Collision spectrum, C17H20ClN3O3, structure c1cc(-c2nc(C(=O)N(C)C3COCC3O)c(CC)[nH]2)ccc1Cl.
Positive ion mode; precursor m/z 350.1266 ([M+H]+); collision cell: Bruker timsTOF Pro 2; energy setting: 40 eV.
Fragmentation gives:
dominant [> 30 %]	233.0489 [C12H10ClN2O+]
intermediate [5–30 %]	251.0589 / 205.0535 [C11H10ClN2+]
minor [≤ 5 %]	178.0069 / 138.0120
